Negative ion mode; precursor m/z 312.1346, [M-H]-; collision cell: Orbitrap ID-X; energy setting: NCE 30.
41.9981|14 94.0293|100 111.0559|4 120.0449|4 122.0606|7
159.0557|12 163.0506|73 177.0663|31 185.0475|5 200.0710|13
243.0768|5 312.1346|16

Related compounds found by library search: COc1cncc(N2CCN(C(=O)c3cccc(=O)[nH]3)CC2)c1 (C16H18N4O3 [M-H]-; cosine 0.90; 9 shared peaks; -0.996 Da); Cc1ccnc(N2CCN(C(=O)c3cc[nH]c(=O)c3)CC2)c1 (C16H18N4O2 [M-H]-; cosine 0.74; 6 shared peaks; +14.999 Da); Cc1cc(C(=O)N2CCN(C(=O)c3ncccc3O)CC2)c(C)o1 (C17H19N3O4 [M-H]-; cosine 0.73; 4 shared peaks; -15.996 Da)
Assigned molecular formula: C17H19N3O3
Annotated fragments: 177.0663 C9H9N2O2-; 163.0506 C8H7N2O2-; 94.0293 C5H4NO-
Diagnostic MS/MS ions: 41.9981 = cyanate
Which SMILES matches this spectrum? COc1cccc(N2CCN(C(=O)c3cccc(=O)[nH]3)CC2)c1
